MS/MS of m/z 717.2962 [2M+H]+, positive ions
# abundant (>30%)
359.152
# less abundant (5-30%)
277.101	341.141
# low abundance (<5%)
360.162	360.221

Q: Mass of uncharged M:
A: 358.1441
Q: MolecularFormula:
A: C18H19FN4O3
Q: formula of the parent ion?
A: C36H39F2N8O6+
Q: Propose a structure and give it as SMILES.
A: COc1ccc(-c2nnc(C3CCCOC3c3cnn(C)c3)o2)c(F)c1
Q: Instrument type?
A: Bruker timsTOF Pro 2
Q: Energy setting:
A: 40 eV
Q: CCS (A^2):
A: 262.3
